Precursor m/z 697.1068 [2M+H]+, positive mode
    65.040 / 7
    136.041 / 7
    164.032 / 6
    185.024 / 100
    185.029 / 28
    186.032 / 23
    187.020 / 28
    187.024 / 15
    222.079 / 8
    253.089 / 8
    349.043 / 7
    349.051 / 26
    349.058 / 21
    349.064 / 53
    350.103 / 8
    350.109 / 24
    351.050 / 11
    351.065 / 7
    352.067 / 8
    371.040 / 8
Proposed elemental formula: C16H13ClN2O5
Structural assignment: [O-][N+](=O)c1ccccc1CC(=O)Nc1cc2c(cc1Cl)OCCO2
Instrument: Bruker timsTOF Pro 2
Energy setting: 40 eV
Collision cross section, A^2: 245.8
